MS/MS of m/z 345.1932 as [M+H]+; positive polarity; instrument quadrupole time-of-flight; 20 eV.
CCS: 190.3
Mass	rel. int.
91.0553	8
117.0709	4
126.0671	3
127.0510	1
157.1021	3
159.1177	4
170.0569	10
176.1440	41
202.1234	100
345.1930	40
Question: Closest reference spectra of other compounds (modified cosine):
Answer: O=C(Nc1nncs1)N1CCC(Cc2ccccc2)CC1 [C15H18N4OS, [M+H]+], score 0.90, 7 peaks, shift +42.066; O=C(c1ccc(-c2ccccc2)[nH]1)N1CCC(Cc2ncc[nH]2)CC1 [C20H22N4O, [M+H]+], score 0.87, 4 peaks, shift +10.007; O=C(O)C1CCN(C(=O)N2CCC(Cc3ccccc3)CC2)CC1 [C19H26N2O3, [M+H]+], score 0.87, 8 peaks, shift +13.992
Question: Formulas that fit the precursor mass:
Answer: C12H30Cl2N6O (+0.3 ppm), C18H24N4O3 (+3.1 ppm), C12H25N8O2P (+6.1 ppm), C18H27ClF2N2 (+8.3 ppm); 41 CHNOPSFCl formulas within 10 ppm
Question: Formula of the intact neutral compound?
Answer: C18H24N4O3
Question: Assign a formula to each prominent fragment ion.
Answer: 202.1234 C13H16NO+; 176.1440 C12H18N+; 170.0569 C6H8N3O3+; 159.1177 C12H15+; 157.1021 C12H13+; 117.0709 C9H9+; 91.0553 C7H7+
Question: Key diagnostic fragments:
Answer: 91.0553 = benzyl/tropylium
Question: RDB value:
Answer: 9
Question: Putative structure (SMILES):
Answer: O=C(NCCN1C(=O)CNC1=O)N1CCC(Cc2ccccc2)CC1
